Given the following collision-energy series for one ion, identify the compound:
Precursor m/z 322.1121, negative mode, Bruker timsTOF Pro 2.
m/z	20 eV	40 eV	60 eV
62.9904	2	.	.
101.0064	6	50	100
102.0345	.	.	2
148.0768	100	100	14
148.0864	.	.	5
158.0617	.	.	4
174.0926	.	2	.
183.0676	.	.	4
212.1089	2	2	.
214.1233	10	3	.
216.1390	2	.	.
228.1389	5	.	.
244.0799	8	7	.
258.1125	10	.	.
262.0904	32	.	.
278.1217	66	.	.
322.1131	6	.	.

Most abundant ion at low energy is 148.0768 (C9H10NO-); at high energy it is 101.0064 (C4H5OS-).
What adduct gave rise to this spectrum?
[M-H]-
Q: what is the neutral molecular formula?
C16H21NO4S
Annotation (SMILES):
CCc1ccccc1C(=O)N1CCC(C(=O)O)(S(C)=O)CC1
